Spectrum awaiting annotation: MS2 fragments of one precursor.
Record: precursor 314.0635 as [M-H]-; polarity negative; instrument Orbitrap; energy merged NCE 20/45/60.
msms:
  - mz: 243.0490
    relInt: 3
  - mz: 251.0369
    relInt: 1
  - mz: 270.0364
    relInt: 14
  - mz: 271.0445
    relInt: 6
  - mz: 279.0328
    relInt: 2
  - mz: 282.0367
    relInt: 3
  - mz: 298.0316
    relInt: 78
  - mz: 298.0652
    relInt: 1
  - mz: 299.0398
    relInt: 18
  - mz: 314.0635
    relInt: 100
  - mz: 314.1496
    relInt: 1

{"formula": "C17H11F2NO3", "smiles": "O(C)c1ccc(C(=O)c2c[nH]c3cc(F)c(F)cc3c2=O)cc1"}
